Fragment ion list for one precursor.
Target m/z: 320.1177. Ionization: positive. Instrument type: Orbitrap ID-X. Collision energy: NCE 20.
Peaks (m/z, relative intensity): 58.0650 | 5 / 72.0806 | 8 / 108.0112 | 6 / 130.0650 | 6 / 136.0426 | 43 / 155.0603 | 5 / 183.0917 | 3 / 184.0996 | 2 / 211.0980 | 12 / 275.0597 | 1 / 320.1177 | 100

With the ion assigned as [M+H]+, the free molecule has mass 320.1177 - 1.0073 = 319.1104.
Formula: C14H17N5O2S, +0.4 ppm, RDBE 9 (one of 28 candidates at 5 ppm).
Reading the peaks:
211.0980 C12H11N4+, loss of C2H7NO2S
136.0426 C4H10NO2S+, loss of C10H8N4
108.0112 C2H6NO2S+, loss of C12H12N4
Substructures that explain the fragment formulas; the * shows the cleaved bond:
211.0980 *CCn1cc(-c2ccc3[nH]ccc3c2)nn1
136.0426 *CCS(=O)(=O)N(C)C
108.0112 *S(=O)(=O)N(C)C
The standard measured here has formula C14H17N5O2S and structure CN(C)S(=O)(=O)CCn1cc(-c2ccc3[nH]ccc3c2)nn1.
